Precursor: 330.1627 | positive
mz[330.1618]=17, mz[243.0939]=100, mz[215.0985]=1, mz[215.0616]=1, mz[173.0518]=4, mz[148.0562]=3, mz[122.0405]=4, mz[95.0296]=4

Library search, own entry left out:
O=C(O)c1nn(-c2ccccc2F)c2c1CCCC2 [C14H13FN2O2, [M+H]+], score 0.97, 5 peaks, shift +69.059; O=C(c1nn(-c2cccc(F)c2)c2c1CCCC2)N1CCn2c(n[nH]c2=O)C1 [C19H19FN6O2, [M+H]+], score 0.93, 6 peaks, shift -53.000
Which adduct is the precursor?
[M+H]+
Composition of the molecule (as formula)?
C18H20FN3O2
Precursor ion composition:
C18H21FN3O2+
Enter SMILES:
O=C(c1nn(-c2ccc(F)cc2)c2c1CCCC2)N1CCOCC1
Identity:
1-(4-fluorophenyl)-3-(morpholine-4-carbonyl)-4,5,6,7-tetrahydro-1H-indazole
Instrument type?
Bruker timsTOF Pro 2
Which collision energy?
20/40/60 eV combined
CCS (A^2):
178.0
